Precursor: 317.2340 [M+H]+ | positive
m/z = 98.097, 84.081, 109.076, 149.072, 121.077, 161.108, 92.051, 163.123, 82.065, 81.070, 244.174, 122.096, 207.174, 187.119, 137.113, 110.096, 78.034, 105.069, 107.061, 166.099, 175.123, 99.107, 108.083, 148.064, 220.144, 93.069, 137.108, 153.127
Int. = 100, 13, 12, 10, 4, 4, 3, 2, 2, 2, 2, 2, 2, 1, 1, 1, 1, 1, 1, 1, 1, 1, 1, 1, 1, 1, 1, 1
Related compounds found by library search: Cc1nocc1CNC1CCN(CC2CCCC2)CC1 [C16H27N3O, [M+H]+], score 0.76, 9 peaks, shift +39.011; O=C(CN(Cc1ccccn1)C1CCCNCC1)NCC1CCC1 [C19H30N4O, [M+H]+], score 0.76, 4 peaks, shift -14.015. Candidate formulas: C18H28N4O (+1.3 ppm), C8H26F2N10O (+2.6 ppm), C18H36S2 (+2.8 ppm), C16H33N2O2P (-3.9 ppm); 11 CHNOPSFCl formulas within 10 ppm. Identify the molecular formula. C18H28N4O. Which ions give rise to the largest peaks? 149.072 C8H9N2O+, 121.077 C7H9N2+, 109.076 C6H9N2+, 98.097 C6H12N+, 84.081 C5H10N+. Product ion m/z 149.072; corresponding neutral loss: C10H20N2. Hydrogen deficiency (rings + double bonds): 7. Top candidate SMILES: c1(CN(C(=O)CNCC2CC2)C2CCCNCC2)ccccn1. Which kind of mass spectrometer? Bruker timsTOF Pro 2. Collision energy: 40 eV. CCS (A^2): 179.6.
